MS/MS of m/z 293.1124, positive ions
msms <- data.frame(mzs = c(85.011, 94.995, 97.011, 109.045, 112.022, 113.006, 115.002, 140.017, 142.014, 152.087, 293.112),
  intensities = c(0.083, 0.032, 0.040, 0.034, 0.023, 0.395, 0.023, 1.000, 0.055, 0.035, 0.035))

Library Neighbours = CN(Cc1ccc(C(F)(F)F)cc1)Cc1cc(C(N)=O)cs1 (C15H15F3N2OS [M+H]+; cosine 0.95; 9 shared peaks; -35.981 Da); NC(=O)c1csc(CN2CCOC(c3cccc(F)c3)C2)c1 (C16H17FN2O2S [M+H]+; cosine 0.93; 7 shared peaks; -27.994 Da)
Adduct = [M+H]+
Formula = C15H17FN2OS
Diagnostic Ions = 109.045 = fluorobenzyl
Smiles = CCN(Cc1cccc(F)c1)Cc1cc(C(N)=O)cs1
Instrument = Bruker timsTOF Pro 2
Collision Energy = stepped 20/40/60 eV
Ccs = 168.5
